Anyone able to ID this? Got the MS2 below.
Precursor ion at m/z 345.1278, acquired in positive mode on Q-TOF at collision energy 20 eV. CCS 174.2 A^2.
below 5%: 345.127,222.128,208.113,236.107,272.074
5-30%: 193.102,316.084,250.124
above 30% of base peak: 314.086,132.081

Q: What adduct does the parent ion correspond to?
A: [M+H]+
Q: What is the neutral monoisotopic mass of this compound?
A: 344.1195
Q: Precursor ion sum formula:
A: C18H21N2O3S+
Q: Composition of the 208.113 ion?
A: C15H14N+
Q: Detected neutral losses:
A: CH5N (methylamine) to 314.086
Q: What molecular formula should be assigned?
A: C18H20N2O3S
Q: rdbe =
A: 10
Q: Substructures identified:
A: amide, sulfonamide, benzene ring
Q: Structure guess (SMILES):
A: CNS(=O)(=O)CC(=O)N1Cc2ccccc2C(c2ccccc2)C1
